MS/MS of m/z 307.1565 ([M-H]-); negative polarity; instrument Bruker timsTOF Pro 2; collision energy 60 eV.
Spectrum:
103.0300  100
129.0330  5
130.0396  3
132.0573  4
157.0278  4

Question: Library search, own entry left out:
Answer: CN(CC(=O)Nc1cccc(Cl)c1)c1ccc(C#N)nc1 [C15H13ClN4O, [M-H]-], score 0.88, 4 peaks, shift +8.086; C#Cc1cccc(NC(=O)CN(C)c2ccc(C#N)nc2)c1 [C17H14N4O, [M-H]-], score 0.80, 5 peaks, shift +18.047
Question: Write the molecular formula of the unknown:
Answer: C18H20N4O
Question: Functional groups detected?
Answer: amide; nitrile; benzene ring; pyridine
Question: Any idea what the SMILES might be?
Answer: Cc1cc(C)c(NC(=O)CN(C)c2ccc(C#N)nc2)c(C)c1
